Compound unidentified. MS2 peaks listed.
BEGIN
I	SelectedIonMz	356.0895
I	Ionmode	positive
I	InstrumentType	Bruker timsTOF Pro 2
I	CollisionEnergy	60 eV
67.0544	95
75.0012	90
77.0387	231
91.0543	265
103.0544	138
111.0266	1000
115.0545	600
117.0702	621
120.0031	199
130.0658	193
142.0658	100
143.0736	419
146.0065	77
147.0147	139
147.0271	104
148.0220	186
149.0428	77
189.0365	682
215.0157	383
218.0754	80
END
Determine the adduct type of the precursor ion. [M+H]+
Formula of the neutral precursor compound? C18H17N3OS2
In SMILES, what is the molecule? c1(C2(c3nnc(NC(=O)C(C)c4ccsc4)s3)CC2)ccccc1
Putative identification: N-[5-(1-phenylcyclopropyl)-1,3,4-thiadiazol-2-yl]-2-(thiophen-3-yl)propanamide
